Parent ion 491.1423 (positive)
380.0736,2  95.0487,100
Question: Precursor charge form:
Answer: [M+H]+
Question: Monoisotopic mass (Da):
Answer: 490.1345
Question: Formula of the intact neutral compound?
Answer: C22H26N4O5S2
Question: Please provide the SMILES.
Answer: Cc1ccc(CNC(=O)C2CCN(S(=O)(=O)c3cc(-c4noc(C5CC5)n4)sc3C)CC2)o1
Question: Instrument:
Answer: Orbitrap ID-X
Question: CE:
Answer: merged NCE 15/20/60
